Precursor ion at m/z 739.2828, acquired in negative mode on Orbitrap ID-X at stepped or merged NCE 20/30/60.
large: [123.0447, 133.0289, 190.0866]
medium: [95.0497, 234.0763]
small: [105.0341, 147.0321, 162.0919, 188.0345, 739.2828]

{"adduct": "[M-H]-", "formula": "C37H48N4O8S2", "class": "Amino acids, peptides, and analogues", "smiles": "CCCCC1(CCCC)CN(c2ccccc2)c2cc(SC)c(OCC(=O)NC(C(=O)NC(CC)C(=O)O)c3ccc(O)cc3)cc2S(=O)(=O)N1", "name": "Odevixibat"}
